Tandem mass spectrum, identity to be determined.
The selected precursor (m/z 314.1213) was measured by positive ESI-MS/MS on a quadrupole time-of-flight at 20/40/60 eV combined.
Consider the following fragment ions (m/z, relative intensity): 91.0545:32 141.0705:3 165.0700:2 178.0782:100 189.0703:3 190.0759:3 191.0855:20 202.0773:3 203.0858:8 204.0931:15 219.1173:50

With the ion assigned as [M+H]+, the free molecule has mass 314.1213 - 1.0073 = 313.1140.
Formula: C18H19NO2S, +1.2 ppm, RDBE 10 (one of 42 candidates at 10 ppm).
Peak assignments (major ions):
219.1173 C17H15+, loss of CH5NO2S
204.0931 C16H12+, loss of C2H8NO2S
191.0855 C15H11+, loss of C3H9NO2S
178.0782 C14H10+, loss of C4H10NO2S
91.0545 C7H7+, loss of C11H13NO2S; benzyl/tropylium
Record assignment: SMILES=CS(=O)(=O)NCC1CC2c3ccccc3C1c1ccccc12; formula=C18H19NO2S
